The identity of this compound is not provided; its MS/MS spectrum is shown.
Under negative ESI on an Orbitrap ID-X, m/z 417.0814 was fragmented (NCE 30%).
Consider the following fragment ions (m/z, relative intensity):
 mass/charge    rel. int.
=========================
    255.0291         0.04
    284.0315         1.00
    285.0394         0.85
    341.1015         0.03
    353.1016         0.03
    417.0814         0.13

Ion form [M-H]-; neutral M computed as 417.0814 + 1.0073 = 418.0887.
Tolerance 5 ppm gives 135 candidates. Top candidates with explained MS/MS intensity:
C21H19FO6S +0.1 ppm, 100%
C13H20F6O6S +0.5 ppm, 100%
C19H13F3N4O4 -0.5 ppm, 100%
C20H18O10 -3.2 ppm, 100%
Candidate C20H18O10 preferred (-3.2 ppm, RDBE 12); candidates such as C21H19FO6S achieve the same coverage only with more heteroatom kinds.
Key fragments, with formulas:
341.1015 C19H17O6-, loss of CO4
285.0394 C15H9O6-, loss of an anhydropentose (C5H8O4)
284.0315 C15H8O6-, loss of C5H9O4
255.0291 C14H7O5-, loss of C6H10O5
Fragment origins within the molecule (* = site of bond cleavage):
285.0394 *Oc1c(-c2ccc(O)cc2)oc2cc(O)cc(O)c2c1=O
284.0315 *Oc1c(-c2ccc(O)cc2)oc2cc(O)cc(O)c2c1=O
Where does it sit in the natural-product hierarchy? Shikimates and Phenylpropanoids; Flavonoids
Organisms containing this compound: Rosa gallica, Polygonum aviculare and others
The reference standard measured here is Juglanin, C20H18O10, O=c1c(OC2OC(CO)C(O)C2O)c(-c2ccc(O)cc2)oc2cc(O)cc(O)c12.
